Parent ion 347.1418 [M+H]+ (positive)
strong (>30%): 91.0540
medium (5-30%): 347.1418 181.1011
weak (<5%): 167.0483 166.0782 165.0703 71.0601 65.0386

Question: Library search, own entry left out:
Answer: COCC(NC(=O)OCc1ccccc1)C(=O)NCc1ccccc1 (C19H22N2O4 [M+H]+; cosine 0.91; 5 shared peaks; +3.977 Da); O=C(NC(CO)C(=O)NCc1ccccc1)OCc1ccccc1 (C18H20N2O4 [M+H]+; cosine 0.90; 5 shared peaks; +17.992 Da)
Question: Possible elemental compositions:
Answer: C19H15FN6 (+0.9 ppm), C18H22N2O3S (-1.7 ppm), C12H21F3N2O6 (-1.9 ppm), C12H27ClN2O5S (+4.6 ppm); 40 CHNOPSFCl formulas within 5 ppm
Question: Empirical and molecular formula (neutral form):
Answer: C18H22N2O3S
Question: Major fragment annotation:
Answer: 167.0483 C4H11N2O3S+, 91.0540 C7H7+
Question: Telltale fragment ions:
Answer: 91.0540 = benzyl/tropylium
Question: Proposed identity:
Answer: N-benzyl-2-[benzyl(methylsulfonyl)amino]-N-methylacetamide
Question: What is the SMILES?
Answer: c1ccccc1CN(C)C(=O)CN(Cc1ccccc1)S(C)(=O)=O
Question: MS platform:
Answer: Orbitrap ID-X
Question: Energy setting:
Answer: stepped or merged NCE 15/20/60
